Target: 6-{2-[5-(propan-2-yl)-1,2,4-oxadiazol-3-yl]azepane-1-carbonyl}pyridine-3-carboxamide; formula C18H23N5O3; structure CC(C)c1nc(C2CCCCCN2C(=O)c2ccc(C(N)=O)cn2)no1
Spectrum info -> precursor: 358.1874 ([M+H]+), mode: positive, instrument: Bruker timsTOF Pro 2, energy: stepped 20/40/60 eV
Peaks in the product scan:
78.0342 8 C5H4N+
121.0403 42 C6H5N2O+
139.0507 3
149.0353 13 C7H5N2O2+
246.1244 100 C13H16N3O2+
270.1362 11 C14H16N5O+
288.1468 4 C14H18N5O2+
358.1880 24 C18H24N5O3+
